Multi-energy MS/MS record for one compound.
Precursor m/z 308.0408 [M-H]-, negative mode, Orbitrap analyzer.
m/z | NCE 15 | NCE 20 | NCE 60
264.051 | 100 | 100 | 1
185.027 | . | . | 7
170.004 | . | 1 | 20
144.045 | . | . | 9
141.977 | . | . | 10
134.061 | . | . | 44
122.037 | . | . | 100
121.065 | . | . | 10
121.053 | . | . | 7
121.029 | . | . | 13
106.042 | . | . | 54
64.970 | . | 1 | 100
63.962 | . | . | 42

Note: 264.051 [C10H12F2NO3S-] is the top peak at low CE, replaced by 64.970 [HO2S-] once the energy is high.
fragments	264.051 C10H12F2NO3S-; 122.037 C7H6O2-; 121.065 C8H9O-; 121.029 C7H5O2-; 106.042 C7H6O-; 64.970 HO2S-; 63.962 O2S-
formula	C11H13F2NO5S
smiles	COc1ccc(S(=O)(=O)NCC(F)F)c(CC(=O)O)c1
